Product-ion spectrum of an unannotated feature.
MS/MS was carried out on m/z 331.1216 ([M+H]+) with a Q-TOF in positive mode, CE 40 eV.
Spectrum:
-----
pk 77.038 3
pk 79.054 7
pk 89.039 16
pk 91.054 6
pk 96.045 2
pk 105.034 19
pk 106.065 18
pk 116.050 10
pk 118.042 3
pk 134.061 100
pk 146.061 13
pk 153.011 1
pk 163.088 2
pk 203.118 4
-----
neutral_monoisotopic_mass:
330.1135
Looking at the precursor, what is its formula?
C18H20ClN2O2+
Assign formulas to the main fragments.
134.061 C8H8NO+, 106.065 C7H8N+, 105.034 C7H5O+
Which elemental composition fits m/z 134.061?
C8H8NO+
Loss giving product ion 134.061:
C10H12ClNO
Which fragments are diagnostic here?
105.034 = benzoyl, 91.054 = benzyl/tropylium, 77.038 = phenyl
Predicted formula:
C18H19ClN2O2
RDBE:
10
What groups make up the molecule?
amide; primary amine; benzene ring; pyrrolidine; aryl chloride
Inferred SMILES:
NCc1ccc(C(=O)N2CCC(Oc3ccccc3Cl)C2)cc1
